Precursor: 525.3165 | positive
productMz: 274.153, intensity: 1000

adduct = [2M+Na]+
neutral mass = 251.1634
formula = C13H21N3O2
instrument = Bruker timsTOF Pro 2
collision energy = 40 eV
ccs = 231.3
